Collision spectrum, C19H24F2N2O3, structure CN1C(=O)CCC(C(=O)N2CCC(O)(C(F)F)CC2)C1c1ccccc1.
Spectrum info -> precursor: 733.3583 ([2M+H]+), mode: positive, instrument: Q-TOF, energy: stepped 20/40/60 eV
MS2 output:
> 120.081	14
> 143.050	2
> 178.068	9
> 185.061	14
> 190.123	5
> 216.102	14
> 367.183	100
